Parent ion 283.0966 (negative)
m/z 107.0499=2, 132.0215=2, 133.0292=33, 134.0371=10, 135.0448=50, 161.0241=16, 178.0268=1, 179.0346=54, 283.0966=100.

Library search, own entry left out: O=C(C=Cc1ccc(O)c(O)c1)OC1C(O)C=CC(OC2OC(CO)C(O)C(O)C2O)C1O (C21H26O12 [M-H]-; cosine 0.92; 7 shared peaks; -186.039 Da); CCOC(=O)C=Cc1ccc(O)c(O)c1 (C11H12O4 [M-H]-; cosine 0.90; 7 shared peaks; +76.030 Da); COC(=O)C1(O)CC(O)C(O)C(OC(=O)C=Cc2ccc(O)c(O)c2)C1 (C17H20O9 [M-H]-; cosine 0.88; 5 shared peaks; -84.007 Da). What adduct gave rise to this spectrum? [M-H]-. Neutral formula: C17H16O4. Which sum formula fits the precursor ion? C17H15O4-. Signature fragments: 179.0346 = caffeate. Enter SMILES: c1(C=CC(=O)OCCc2ccccc2)ccc(O)c(O)c1. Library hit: Caffeic acid phenethyl ester. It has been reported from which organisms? Populus violascens, Populus szechuanica and others. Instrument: Orbitrap ID-X. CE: NCE 20/30/45/60 merged.
